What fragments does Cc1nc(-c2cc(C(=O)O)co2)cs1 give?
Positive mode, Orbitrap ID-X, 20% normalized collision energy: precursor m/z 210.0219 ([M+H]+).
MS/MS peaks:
peak;m/z;RA;assignment
1;210.022;100;C9H8NO3S+
2;192.011;21;C9H6NO2S+
3;166.032;6;C8H8NOS+
4;164.016;5;C8H6NOS+
5;138.037;3;C7H8NS+
6;97.010;3;
